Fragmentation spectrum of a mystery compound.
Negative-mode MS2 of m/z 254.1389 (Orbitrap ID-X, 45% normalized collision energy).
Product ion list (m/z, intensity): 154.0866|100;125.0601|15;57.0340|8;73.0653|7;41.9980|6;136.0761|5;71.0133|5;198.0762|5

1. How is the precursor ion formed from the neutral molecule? [M-H]-
2. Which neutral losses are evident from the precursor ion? C5H8O2 (C5H8O2 (Boc group as isobutene + CO2)) to 154.0866
3. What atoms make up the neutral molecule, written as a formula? C13H21NO4
4. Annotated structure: CC(C)(C)OC(=O)N1CC(C2CC(C(=O)O)C2)C1
